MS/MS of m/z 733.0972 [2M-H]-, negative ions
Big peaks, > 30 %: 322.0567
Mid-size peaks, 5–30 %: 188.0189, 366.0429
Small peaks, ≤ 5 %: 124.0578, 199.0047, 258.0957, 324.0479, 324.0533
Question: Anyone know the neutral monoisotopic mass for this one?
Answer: 367.0526
Question: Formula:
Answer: C16H14FNO6S
Question: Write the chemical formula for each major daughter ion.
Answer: 188.0189 C7H7FNO2S-
Question: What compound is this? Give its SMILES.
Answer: CN(c1ccc(F)cc1)S(=O)(=O)c1cc2c(c(C(=O)O)c1)OCCO2
Question: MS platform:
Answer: Bruker timsTOF Pro 2
Question: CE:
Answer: 40 eV
Question: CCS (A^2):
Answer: 243.3
